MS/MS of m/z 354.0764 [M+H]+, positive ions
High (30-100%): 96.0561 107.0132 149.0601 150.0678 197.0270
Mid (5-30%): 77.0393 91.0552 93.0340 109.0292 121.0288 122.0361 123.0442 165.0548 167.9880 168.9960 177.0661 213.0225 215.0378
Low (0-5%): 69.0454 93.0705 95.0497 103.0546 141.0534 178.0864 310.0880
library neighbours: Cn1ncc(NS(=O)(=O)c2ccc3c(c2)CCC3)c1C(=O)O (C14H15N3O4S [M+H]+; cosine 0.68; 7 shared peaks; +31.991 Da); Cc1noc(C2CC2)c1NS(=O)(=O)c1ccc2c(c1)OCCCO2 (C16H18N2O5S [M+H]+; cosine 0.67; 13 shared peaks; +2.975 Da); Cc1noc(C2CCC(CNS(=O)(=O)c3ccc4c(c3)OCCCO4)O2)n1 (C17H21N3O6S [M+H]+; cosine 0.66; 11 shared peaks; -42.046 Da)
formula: C14H15N3O6S
fragments: 215.0378 C9H11O4S+; 197.0270 C9H9O3S+; 168.9960 C7H5O3S+; 149.0601 C9H9O2+; 123.0442 C7H7O2+; 121.0288 C7H5O2+; 107.0132 C6H3O2+; 96.0561 C4H6N3+
smiles: Cn1ncc(NS(=O)(=O)c2ccc3c(c2)OCCCO3)c1C(=O)O
name: 4-(3,4-dihydro-2H-1,5-benzodioxepine-7-sulfonamido)-1-methyl-1H-pyrazole-5-carboxylic acid
instrument: Bruker timsTOF Pro 2
collision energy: 40 eV
